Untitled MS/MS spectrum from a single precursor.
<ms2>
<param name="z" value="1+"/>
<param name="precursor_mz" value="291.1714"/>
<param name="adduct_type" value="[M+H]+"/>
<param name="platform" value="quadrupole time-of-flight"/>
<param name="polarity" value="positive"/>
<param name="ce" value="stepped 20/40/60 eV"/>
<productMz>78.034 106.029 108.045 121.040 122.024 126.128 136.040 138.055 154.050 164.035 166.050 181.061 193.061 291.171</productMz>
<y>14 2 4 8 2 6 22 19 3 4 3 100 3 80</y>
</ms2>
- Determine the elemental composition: C16H22N2O3
- Structural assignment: O(C)C(=O)c1cncc(C(=O)NCC2C(C)(C)C2(C)C)c1
